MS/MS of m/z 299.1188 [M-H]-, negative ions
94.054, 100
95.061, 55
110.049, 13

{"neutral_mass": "300.1256", "candidate_formulas": "C12H20N4O3S (+1.5 ppm), C9H21FN4O4S (-2.3 ppm), C10H25N2O4PS (-4.0 ppm), C9H19ClF2N6O (-5.4 ppm), C12H20F4N2S (-7.5 ppm); 37 CHNOPSFCl formulas within 10 ppm", "formula": "C12H20N4O3S", "fragments": "110.049 C5H6N2O-; 95.061 C5H7N2-; 94.054 C5H6N2-", "smiles": "CCC1C(=O)NCCCN1S(=O)(=O)c1c(C)n[nH]c1C", "name": "(3R)-4-[(3,5-dimethyl-1H-pyrazol-4-yl)sulfonyl]-3-ethyl-1,4-diazepan-2-one", "instrument": "Bruker timsTOF Pro 2", "collision_energy": "60 eV", "ccs": "162.8"}
